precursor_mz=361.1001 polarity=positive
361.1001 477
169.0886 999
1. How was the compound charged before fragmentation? [M+H]+
2. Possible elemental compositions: C21H16N2O2S (-1.2 ppm), C19H10F2N6 (-1.9 ppm), C7H17ClF4N6O4 (-2.1 ppm), C16H19F3N2S2 (-3.8 ppm), C12H25ClN2O4S2 (-4.5 ppm); 60 CHNOPSFCl formulas within 5 ppm
3. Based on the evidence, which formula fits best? C21H16N2O2S
4. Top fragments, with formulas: 169.0886 C12H11N+
5. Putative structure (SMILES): O=S(=O)(Nc1ccc(-c2ccccc2)cc1)c1cccc2cccnc12
6. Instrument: Orbitrap ID-X
7. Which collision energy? NCE 20
